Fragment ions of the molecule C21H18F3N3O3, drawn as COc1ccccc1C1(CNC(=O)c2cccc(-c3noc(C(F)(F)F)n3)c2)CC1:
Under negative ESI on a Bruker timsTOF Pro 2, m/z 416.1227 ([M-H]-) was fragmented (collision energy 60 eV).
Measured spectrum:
mass = 68.996 i = 100 annotation = CF3-, mass = 87.000 i = 95, mass = 136.996 i = 1000 annotation = C3F3N2O-
CCS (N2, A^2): 201.3
